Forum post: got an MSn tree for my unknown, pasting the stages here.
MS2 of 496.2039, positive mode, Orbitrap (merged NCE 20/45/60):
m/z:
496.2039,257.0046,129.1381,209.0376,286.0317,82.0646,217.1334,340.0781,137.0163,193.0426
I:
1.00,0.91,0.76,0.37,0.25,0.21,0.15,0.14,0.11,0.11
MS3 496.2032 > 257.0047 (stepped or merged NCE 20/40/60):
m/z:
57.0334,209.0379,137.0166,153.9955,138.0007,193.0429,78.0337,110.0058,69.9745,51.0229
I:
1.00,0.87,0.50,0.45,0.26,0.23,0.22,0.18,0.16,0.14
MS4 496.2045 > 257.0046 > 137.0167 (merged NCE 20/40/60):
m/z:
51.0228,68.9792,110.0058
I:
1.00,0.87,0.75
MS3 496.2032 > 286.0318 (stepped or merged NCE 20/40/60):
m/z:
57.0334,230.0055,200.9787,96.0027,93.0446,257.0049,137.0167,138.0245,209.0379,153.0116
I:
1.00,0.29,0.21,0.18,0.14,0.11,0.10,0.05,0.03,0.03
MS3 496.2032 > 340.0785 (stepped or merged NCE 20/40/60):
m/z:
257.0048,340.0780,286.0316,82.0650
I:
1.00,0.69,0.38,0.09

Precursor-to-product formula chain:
C22H34N5O4S2+ -(C13H25N3O)-> C9H9N2O3S2+ -(C3H4O3S)-> C6H5N2S+
C22H34N5O4S2+ -(C12H22N2O)-> C10H12N3O3S2+
C22H34N5O4S2+ -(C8H16N2O)-> C14H18N3O3S2+
- Precursor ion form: [M+H]+
- Formula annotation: C22H33N5O4S2
- Translate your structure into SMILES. CCCN1CCN(C(=O)C2CCN(S(=O)(=O)c3cc(-c4noc(CC)n4)sc3C)CC2)CC1
